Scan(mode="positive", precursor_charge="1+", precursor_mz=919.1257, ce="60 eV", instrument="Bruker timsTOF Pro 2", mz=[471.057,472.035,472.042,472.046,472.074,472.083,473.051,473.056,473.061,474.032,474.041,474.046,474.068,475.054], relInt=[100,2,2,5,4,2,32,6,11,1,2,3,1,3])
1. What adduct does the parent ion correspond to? [2M+Na]+
2. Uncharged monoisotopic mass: 448.0660
3. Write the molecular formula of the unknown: C21H18ClFN2O4S
4. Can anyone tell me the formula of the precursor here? C42H36Cl2F2N4NaO8S2+
